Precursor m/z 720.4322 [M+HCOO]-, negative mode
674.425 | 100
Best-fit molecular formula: C38H61NO9. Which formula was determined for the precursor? C39H62NO11-. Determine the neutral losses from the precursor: CH2O2 (formic acid from the adduct) to 674.425. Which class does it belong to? Lipids and lipid-like molecules > Prenol lipids > Terpene glycosides. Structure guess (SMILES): CC(=O)NC1C(OC2CCC3(C)C(CCC4(C)C3CC=C3C5CC(C)(C)CCC5(C(=O)O)C(O)CC34C)C2(C)C)OC(CO)C(O)C1O. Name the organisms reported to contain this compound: Tetrapleura tetraptera. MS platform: Orbitrap ID-X. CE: NCE 15%.
